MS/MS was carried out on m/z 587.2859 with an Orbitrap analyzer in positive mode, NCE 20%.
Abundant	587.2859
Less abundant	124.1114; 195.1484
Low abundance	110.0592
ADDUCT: [M+H]+
FORMULA: C33H38N4O6
CLASS: Alkaloids and derivatives > Camptothecins
GROUPS: lactone; alcohol; tertiary amine; carbamate; benzene ring; pyridine; piperidine
SMILES: CCc1c2c(nc3ccc(OC(=O)N4CCC(N5CCCCC5)CC4)cc13)-c1cc3c(c(=O)n1C2)COC(=O)C3(O)CC
NAME: irinotecan
REPORTED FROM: Taiwanofungus camphoratus, Glycyrrhiza glabra
